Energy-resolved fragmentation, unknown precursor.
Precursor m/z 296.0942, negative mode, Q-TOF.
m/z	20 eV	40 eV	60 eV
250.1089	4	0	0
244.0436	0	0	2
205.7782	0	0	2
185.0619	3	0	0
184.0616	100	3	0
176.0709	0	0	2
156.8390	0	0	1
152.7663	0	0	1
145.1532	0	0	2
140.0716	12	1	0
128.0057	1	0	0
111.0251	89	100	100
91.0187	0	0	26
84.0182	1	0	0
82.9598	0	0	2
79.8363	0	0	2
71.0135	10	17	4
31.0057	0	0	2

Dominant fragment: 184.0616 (C8H10NO4-) at low energy, 111.0251 (C6H4FO-) at high energy.
- Which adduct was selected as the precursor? [M-H]-
- Give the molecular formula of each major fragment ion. 184.0616 C8H10NO4-, 140.0716 C7H10NO2-, 111.0251 C6H4FO-, 91.0187 C6H3O-, 71.0135 C3H3O2-
- Based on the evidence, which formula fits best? C14H16FNO5
- Give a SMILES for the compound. O=C(O)C1COCCN1C(=O)CCOc1ccccc1F
- Proper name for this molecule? 4-[3-(2-fluorophenoxy)propanoyl]morpholine-3-carboxylic acid
